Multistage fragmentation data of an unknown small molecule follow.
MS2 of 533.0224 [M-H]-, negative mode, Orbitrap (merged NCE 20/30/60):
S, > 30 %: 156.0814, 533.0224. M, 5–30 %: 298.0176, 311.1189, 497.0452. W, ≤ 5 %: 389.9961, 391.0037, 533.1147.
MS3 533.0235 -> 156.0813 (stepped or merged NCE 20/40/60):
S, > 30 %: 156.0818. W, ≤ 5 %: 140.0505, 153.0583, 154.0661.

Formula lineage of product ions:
C25H17Cl3FN2O4- -(C14H7Cl3FNO4)-> C11H10N-
{"formula": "C25H18Cl3FN2O4", "name": "Safusidenib", "smiles": "Cc1cn(C(=O)c2c(-c3c(Cl)cc(Cl)cc3Cl)noc2C(C)(C)F)c2cccc(C=CC(=O)O)c12"}
